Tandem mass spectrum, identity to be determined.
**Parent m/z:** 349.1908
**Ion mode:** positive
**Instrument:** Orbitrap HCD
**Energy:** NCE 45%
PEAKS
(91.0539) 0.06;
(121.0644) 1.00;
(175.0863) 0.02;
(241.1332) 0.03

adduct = [M+H]+
formula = C22H24N2O2
groups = lactam, methoxy, benzene ring
smiles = C1CC2=Nc3cc(C)c(C)cc3N(Cc3cccc(OC)c3)C(=O)C2C1
